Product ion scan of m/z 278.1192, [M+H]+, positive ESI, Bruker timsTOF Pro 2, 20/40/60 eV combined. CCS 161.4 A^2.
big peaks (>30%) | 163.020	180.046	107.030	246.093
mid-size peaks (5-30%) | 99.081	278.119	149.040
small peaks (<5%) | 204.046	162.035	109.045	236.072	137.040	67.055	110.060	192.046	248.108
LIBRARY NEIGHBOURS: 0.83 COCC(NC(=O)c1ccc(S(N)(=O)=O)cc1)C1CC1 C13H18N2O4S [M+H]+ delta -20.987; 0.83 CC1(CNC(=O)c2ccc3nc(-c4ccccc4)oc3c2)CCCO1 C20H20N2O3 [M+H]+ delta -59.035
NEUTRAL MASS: 277.1114
FORMULA: C15H16FNO3
FRAGMENTS: 180.046 C9H7FNO2+, 163.020 C9H4FO2+, 107.030 C7H4F+
GROUPS: amide, methoxy, benzene ring, furan, aryl fluoride
SMILES: C1(C(COC)NC(=O)c2cc3cc(F)ccc3o2)CC1
